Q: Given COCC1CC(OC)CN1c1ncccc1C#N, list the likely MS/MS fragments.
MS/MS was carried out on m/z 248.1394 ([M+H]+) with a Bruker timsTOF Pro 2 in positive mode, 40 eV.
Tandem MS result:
Peak m/z	144.056	103.029	184.087	132.056	183.079	168.068	133.063	169.066	158.072	105.045	161.059	157.077	216.113	182.071	71.049
Abundance	100	36	35	28	26	16	15	15	13	12	12	11	11	9	9
CCS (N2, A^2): 154.0
